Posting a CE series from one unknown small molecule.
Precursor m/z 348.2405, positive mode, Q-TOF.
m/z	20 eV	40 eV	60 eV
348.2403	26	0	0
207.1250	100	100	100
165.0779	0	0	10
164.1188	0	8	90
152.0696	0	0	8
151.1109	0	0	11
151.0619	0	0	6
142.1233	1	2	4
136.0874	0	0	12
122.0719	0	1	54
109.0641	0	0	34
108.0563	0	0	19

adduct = [M+H]+
fragments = 207.1250 C10H15N4O+; 165.0779 C7H9N4O+; 164.1188 C9H14N3+; 136.0874 C7H10N3+; 122.0719 C6H8N3+; 109.0641 C7H9O+; 108.0563 C5H6N3+
formula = C18H29N5O2
smiles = O=C(NCCc1nnc2n1CCCCC2)N1CCC2(CCCOC2)C1
